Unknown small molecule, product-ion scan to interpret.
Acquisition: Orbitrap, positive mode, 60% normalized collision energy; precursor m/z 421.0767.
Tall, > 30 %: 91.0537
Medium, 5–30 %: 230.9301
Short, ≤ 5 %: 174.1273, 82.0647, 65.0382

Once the [M+H]+ adduct is accounted for, M = 421.0767 - 1.0073 = 420.0694 Da.
The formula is C19H21IN2O (-1.0 ppm, RDBE 10).
Fragments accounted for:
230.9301 C7H4IO+, loss of C12H18N2
174.1273 C12H16N+, loss of C7H6INO
91.0537 C7H7+, loss of C12H15IN2O; benzyl/tropylium
82.0647 C5H8N+, loss of C14H14INO
65.0382 C5H5+, loss of C14H17IN2O
Which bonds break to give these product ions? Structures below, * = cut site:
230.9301 *C(=O)c1ccc(I)cc1
174.1273 *C1CCN(Cc2ccccc2)CC1
91.0537 *Cc1ccccc1
82.0647 *C1CCN(*)CC1
Chemotaxonomic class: Organoheterocyclic compounds > Piperidines > Benzylpiperidines
Verdict: 4-IBP, formula C19H21IN2O, SMILES O=C(NC1CCN(Cc2ccccc2)CC1)c1ccc(I)cc1.
